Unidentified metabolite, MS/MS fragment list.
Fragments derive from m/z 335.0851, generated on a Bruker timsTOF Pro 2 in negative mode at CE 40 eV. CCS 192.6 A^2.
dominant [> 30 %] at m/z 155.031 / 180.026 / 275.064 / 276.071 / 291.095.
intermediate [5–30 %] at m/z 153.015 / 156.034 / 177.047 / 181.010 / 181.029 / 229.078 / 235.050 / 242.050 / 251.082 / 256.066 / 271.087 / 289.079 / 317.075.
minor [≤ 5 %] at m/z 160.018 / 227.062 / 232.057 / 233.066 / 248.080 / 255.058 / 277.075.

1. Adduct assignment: [M-H]-
2. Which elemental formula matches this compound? C16H14F2N2O4
3. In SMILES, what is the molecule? Cc1nc(C=Cc2cc(F)c(O)c(F)c2)[nH]c(=O)c1CCC(=O)O
4. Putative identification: 3-{2-[2-(3,5-difluoro-4-hydroxyphenyl)ethenyl]-4-methyl-6-oxo-1,6-dihydropyrimidin-5-yl}propanoic acid
